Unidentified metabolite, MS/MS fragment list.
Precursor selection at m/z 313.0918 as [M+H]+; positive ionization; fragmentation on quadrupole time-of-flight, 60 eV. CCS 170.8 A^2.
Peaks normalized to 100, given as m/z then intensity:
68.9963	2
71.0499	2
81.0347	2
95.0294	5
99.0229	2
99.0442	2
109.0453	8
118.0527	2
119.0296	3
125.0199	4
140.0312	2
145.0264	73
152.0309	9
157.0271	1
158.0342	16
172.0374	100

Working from [M+H]+: M = 313.0918 - 1.0073 = 312.0845 Da.
57 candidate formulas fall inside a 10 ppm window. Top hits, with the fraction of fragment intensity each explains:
C14H15F2N2O2P +1.9 ppm, 100%
C13H11F3N4O2 +3.6 ppm, 100%
C13H14F2N4OS -3.6 ppm, 99%
Rather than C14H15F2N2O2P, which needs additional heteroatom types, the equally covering C13H11F3N4O2 is selected (+3.6 ppm, RDBE 9).
MS2 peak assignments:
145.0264 C7H4F3+, loss of C6H8N4O2
125.0199 C7H3F2+, loss of C6H9FN4O2
109.0453 C7H6F+, loss of C6H6F2N4O2
This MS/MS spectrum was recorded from O=C(O)C(C1CC1)n1nnc(-c2cccc(C(F)(F)F)c2)n1, which has the formula C13H11F3N4O2.
